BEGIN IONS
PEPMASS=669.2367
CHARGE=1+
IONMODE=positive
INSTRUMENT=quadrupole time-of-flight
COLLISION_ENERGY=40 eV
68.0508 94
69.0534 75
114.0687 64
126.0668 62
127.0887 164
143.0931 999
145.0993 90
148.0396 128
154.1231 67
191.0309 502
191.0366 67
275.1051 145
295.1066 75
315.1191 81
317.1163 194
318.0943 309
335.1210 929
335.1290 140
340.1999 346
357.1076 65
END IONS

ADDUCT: [2M+H]+
PRECURSOR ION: C28H35F6N4O8+
FRAGMENTS: 335.1210 C14H18F3N2O4+, 318.0943 C14H15F3NO4+, 148.0396 C8H6NO2+, 68.0508 C4H6N+
FORMULA: C14H17F3N2O4
GROUPS: amide; alcohol; pyrrolidine; furan; trifluoromethyl
SMILES: CCc1occ(C(F)(F)F)c1C(=O)N1CC(O)C(CC(N)=O)C1
NAME: rac-2-[(3R,4S)-1-[2-ethyl-4-(trifluoromethyl)furan-3-carbonyl]-4-hydroxypyrrolidin-3-yl]acetamide
